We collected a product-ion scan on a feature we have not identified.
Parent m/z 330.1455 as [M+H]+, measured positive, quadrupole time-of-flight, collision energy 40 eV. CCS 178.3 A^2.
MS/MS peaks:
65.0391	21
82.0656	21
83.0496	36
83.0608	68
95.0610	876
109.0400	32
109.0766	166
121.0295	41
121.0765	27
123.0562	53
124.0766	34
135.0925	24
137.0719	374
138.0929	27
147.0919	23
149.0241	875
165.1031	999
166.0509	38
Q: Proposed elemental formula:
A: C17H19N3O4
Q: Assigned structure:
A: c1cc2c(c(C(=O)NC3CCCOC3c3cnn(C)c3)c1)OCO2
